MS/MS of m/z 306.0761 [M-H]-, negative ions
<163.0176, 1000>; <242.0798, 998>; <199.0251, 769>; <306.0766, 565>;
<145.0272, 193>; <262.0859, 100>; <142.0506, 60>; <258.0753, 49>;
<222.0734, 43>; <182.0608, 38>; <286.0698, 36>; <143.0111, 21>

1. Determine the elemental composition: C13H13F4NO3
2. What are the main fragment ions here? 262.0859 C12H12F4NO-; 242.0798 C12H11F3NO-; 199.0251 C9H4F3NO-; 163.0176 C7H3F4-; 145.0272 C7H4F3-
3. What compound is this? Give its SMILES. CC(C)C(NC(=O)c1cccc(C(F)(F)F)c1F)C(=O)O
4. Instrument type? Bruker timsTOF Pro 2
5. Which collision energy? 20 eV
6. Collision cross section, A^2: 166.7
